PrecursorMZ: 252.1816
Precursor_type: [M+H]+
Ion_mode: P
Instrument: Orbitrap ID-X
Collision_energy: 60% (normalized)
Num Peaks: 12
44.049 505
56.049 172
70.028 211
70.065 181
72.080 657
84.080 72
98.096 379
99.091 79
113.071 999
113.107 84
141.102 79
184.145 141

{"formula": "C12H21N5O", "smiles": "CCN1CCN(C(=O)NCCn2ccnc2)CC1"}
